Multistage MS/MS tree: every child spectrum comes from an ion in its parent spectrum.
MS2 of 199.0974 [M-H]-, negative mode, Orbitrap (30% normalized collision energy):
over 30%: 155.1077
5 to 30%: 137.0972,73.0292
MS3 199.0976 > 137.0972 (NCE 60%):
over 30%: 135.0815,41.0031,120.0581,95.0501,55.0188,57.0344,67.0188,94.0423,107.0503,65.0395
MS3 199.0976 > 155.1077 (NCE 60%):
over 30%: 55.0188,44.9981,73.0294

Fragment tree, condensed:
C10H15O4- -(CH2O3)-> C9H13O-
C10H15O4- -(CO2)-> C9H15O2-
formula: C10H16O4
smiles: C(=CCC(C)C(=O)O)CC(C)C(=O)O
